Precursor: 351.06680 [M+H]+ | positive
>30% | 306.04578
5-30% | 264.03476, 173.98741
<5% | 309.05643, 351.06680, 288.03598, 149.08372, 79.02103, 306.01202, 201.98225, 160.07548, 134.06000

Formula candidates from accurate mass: C11H5F3N10O (-1.3 ppm), C20H11FO5 (+1.3 ppm), C17H16Cl2N2O2 (+1.8 ppm), C7H17Cl2FN8OS (-3.4 ppm); 64 CHNOPSFCl formulas within 5 ppm
What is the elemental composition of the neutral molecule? C17H16Cl2N2O2
Ion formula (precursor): C17H17Cl2N2O2+
Best-matching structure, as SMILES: CC(=O)c1ccc(C)cc1NC(C(N)=O)c1c(Cl)cccc1Cl
Identity: loviride
MS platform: Orbitrap ID-X
Energy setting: 20% (normalized)
